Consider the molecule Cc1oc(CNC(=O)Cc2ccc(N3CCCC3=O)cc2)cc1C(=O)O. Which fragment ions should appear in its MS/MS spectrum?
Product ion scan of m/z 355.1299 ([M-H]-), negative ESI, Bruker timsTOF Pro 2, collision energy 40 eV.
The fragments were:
DOMINANT at m/z 110.062 [C6H8NO-].
INTERMEDIATE at m/z 200.072 [C12H10NO2-] 81.023.
MINOR at m/z 174.093 [C11H12NO-] 108.045 [C6H6NO-].
Collision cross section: 179.3
